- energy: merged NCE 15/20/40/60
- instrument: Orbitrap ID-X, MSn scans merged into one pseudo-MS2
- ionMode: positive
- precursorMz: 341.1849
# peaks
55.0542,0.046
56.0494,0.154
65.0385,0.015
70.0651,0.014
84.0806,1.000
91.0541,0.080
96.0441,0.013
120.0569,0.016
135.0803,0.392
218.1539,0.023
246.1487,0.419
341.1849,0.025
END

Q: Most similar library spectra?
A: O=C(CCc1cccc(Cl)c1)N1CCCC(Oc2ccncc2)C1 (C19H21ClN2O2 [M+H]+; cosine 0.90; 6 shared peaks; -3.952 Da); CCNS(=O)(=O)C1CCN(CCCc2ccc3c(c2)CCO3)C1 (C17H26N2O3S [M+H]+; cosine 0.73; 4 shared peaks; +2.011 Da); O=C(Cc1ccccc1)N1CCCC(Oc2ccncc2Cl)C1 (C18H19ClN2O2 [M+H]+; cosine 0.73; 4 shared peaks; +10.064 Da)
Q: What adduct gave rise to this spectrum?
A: [M+H]+
Q: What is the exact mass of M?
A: 340.1787
Q: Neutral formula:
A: C20H24N2O3
Q: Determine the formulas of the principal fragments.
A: 246.1487 C15H20NO2+; 135.0803 C9H11O+; 91.0541 C7H7+; 84.0806 C5H10N+; 56.0494 C3H6N+
Q: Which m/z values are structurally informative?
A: 91.0541 = benzyl/tropylium; 84.0806 = tetrahydropyridinium (piperidine type)
Q: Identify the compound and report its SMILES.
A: COc1ccc(CC(=O)N2CCCC(Oc3ccncc3)C2)cc1C
